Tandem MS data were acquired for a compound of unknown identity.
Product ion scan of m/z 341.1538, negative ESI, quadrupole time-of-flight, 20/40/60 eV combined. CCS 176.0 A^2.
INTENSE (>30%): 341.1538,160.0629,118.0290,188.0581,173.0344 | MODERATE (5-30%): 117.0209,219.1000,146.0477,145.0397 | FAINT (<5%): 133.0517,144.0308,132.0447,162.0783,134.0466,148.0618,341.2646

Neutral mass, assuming [M-H]-: 341.1538 + 1.0073 = 342.1611 Da.
55 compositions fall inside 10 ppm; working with C17H19FN6O (+1.9 ppm; RDBE 11).
Product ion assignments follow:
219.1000 C9H11N6O-, loss of C8H7F
188.0581 C8H6N5O-, loss of C9H12FN
173.0344 C7H3N5O-, loss of C10H15FN
160.0629 C7H6N5-, loss of C10H12FNO
146.0477 C6H4N5-, loss of C11H14FNO
133.0517 C6H5N4-, loss of C11H13FN2O
117.0209 C5HN4-, loss of C12H17FN2O
Possible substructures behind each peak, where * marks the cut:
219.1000 *N(C)C(=O)CN(C)c1ncnc2nc[nH]c12
188.0581 *C(=O)CN(C)c1ncnc2nc[nH]c12
173.0344 *C(=O)CN(*)c1ncnc2nc[nH]c12
160.0629 *CN(C)c1ncnc2nc[nH]c12
The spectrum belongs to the C17H19FN6O compound CN(CCc1ccc(F)cc1)C(=O)CN(C)c1ncnc2nc[nH]c12.
